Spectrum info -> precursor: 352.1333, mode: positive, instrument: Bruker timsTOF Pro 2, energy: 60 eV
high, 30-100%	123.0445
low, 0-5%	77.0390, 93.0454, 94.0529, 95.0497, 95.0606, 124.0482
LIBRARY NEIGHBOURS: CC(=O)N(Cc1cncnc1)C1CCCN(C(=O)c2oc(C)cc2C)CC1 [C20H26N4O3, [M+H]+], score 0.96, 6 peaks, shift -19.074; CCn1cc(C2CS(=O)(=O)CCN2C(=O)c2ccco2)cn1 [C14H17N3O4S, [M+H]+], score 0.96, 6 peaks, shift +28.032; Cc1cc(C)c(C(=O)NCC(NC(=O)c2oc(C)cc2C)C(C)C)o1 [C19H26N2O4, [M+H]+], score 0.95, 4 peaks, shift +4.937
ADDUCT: [M+H]+
CANDIDATE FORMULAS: C16H27ClFNS2 (+0.8 ppm), C16H21N3O4S (+2.1 ppm), C22H16F3N (+7.2 ppm); 75 CHNOPSFCl formulas within 10 ppm
FORMULA: C16H21N3O4S
SMILES: CCn1cc(C2CS(=O)(=O)CCN2C(=O)c2oc(C)cc2C)cn1
